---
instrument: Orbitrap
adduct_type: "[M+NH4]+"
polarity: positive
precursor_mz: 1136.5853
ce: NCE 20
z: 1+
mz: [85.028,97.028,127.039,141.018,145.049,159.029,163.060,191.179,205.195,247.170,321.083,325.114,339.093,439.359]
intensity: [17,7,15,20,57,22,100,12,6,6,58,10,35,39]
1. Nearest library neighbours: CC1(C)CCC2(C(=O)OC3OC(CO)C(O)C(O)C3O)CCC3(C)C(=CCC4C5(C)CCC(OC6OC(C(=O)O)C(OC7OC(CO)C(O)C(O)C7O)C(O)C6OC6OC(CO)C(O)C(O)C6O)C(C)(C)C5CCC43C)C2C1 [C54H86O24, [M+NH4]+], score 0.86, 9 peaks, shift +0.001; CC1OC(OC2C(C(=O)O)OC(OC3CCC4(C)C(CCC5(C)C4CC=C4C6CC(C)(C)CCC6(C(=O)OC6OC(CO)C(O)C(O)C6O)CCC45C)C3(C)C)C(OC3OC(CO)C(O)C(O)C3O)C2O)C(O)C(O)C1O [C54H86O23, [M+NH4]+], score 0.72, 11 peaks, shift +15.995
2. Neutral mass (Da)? 1118.5509
3. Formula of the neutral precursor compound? C54H86O24
4. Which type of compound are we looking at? Prenol lipids / Terpene glycosides
5. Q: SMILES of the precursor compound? O=C(O)C1OC(OC2CCC3(C)C(CCC4(C)C3CC=C3C5CC(C)(C)CCC5(C(=O)OC5OC(CO)C(O)C(O)C5O)CCC34C)C2(C)C)C(O)C(OC2OC(CO)C(O)C(O)C2O)C1OC1OC(CO)C(O)C(O)C1O
